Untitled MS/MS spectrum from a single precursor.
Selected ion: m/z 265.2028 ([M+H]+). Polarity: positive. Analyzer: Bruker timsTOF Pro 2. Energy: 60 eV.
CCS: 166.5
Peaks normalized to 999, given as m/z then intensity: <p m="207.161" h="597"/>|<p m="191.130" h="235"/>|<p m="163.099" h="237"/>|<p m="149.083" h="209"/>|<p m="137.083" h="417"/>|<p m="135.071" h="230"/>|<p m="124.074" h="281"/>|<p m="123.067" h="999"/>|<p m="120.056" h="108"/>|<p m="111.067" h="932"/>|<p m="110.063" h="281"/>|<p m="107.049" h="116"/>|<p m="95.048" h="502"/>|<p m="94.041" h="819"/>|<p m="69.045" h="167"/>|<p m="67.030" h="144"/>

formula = C14H24N4O
smiles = CC(CO)Nc1nccc(N2CCCC(C)(C)C2)n1
